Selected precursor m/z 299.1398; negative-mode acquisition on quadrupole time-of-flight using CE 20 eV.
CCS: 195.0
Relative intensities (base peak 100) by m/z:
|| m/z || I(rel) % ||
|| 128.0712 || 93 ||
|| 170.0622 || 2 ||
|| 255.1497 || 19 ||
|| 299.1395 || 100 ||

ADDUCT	[M-H]-
NEUTRAL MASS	300.1474
CANDIDATE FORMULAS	C17H20N2O3 (-1.1 ppm), C13H24F3O2P (+1.6 ppm), C16H25ClO3 (-7.1 ppm), C13H16N8O (+7.9 ppm); 31 CHNOPSFCl formulas within 10 ppm
FORMULA	C17H20N2O3
FRAGMENTS	255.1497 C16H19N2O-, 128.0712 C6H10NO2-
NEUTRAL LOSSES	CO2 (carbon dioxide) to 255.1497
GROUPS	carboxylic acid; amide; benzene ring; indole; piperidine
SMILES	Cc1cn(CC(=O)N2CCC(C(=O)O)CC2)c2ccccc12
